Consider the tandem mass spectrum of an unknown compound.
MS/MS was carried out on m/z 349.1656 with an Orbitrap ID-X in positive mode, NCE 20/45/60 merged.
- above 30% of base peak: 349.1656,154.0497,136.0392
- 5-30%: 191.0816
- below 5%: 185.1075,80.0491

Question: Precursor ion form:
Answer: [M+H]+
Question: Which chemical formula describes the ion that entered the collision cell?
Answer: C20H21N4O2+
Question: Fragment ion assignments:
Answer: 191.0816 C10H11N2O2+, 136.0392 C7H6NO2+
Question: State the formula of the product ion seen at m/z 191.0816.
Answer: C10H11N2O2+
Question: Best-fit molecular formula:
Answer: C20H20N4O2
Question: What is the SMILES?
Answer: C(=O)(c1cccn(C)c1=O)N1CC(n2c(C3CC3)nc3ccccc32)C1
